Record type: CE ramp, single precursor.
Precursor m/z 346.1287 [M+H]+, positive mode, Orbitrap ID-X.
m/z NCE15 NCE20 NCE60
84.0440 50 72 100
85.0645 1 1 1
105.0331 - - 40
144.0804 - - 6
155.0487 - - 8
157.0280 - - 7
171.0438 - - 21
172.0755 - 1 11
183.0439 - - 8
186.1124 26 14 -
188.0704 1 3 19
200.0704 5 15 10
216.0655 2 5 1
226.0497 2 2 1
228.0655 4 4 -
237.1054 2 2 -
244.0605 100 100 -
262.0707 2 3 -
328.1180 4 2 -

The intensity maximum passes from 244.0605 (C13H10NO4+) at low energy to 84.0440 (C4H6NO+) at high energy.
formula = C18H19NO6
smiles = CC1=C(C(=O)OCC2CCCO2)C2(O)C(=O)c3ccccc3C2(O)N1
